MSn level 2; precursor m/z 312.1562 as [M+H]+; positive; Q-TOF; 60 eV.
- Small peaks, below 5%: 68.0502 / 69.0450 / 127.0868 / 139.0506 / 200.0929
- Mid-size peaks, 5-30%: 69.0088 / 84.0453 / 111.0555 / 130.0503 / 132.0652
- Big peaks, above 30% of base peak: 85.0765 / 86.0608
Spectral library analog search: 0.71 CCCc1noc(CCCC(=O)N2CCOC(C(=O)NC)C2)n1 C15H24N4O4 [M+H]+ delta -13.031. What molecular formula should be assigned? C14H21N3O5. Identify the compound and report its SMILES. CCCc1noc(CCCC(=O)N2CCOC(C(=O)O)C2)n1.
